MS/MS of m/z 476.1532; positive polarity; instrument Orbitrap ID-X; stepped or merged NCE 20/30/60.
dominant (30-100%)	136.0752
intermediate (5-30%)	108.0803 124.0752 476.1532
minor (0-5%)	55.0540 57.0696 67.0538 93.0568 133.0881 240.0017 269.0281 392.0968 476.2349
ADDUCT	[M+H]+
FORMULA	C23H30BrN3O3
FRAGMENTS	136.0752 C8H10NO+, 124.0752 C7H10NO+, 108.0803 C7H10N+
GROUPS	amide, aniline nitrogen, benzene ring, pyridine, aryl bromide
SMILES	c1c(Br)cc(N(CC)C2CCOCC2)c(C)c1C(=O)NCc1c(C)cc(C)[nH]c1=O
